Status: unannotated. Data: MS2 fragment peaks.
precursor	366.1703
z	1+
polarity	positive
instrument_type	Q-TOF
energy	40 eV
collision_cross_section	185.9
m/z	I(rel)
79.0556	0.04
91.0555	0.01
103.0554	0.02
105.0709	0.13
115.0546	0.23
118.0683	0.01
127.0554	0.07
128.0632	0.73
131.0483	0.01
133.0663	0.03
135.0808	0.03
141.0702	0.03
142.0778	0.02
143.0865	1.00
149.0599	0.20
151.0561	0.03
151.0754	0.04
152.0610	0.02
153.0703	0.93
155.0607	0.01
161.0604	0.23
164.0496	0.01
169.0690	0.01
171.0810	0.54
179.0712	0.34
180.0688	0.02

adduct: [M+H]+
formula: C22H23NO4
smiles: COc1cc(C(=O)O)ccc1CCNC(=O)C1CC12CCc1ccccc12
